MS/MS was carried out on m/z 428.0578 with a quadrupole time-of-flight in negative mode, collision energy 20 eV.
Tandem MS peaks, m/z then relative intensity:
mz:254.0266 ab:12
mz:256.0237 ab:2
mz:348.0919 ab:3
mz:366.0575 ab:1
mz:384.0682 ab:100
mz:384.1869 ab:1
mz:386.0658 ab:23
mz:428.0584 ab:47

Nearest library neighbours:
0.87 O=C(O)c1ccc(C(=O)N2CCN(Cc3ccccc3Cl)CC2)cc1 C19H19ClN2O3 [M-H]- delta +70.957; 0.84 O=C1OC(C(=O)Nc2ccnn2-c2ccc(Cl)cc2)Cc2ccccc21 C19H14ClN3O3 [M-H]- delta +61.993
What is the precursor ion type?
[M-H]-
Which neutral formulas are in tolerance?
C21H17Cl2N3O3 (+0.9 ppm), C11H15Cl2F2N9O3 (+1.8 ppm), C14H25Cl2F3NO2PS (-5.1 ppm), C16H12F4N5O3P (+8.6 ppm); 277 CHNOPSFCl formulas within 10 ppm
Which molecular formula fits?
C21H17Cl2N3O3
What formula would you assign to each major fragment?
384.0682 C20H16Cl2N3O-, 254.0266 C11H10Cl2N3-
What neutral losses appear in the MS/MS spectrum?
CO2 (carbon dioxide) to 384.0682
Resolved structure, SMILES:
Cc1nn(-c2ccc(Cl)c(Cl)c2)c(NC(=O)C2Cc3ccccc3C(=O)O2)c1C
